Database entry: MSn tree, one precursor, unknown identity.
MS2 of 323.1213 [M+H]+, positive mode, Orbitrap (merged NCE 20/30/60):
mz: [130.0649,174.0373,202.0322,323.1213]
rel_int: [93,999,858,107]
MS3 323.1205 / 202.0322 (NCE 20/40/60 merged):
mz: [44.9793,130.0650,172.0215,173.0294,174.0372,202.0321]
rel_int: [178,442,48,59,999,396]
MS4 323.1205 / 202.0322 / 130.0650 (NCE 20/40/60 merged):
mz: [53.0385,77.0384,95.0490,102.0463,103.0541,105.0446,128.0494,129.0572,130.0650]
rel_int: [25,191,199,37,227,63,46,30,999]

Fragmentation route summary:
C19H19N2OS+, minus C8H11N gives C11H8NOS+, minus C2OS gives C9H8N+
{"formula": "C19H18N2OS", "name": "N-(2,6-dimethylphenyl)-2-(8-quinolinylsulfanyl)acetamide", "smiles": "Cc1cccc(C)c1NC(=O)CSc1cccc2cccnc12"}
